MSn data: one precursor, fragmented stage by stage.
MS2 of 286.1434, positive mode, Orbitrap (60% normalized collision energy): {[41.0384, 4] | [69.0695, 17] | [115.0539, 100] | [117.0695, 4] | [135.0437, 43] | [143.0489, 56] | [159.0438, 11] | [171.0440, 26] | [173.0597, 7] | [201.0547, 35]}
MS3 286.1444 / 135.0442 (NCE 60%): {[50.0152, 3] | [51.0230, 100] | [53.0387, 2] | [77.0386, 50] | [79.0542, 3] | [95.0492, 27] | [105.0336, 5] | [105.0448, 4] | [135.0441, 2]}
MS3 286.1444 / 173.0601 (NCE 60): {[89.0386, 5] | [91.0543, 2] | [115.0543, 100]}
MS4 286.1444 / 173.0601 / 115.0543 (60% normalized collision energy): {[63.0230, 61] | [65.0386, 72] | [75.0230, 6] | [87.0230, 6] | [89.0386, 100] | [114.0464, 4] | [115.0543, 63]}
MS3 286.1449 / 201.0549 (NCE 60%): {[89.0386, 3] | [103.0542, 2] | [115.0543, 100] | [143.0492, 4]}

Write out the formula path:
C17H20NO3+, minus C9H13NO gives C8H7O2+
C17H20NO3+, minus C6H11NO gives C11H9O2+, minus C2H2O2 gives C9H7+
C17H20NO3+, minus C5H11N gives C12H9O3+
{"adduct": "[M+H]+", "formula": "C17H19NO3", "smiles": "O=C(C=CC=Cc1ccc2c(c1)OCO2)N1CCCCC1", "name": "piperine"}
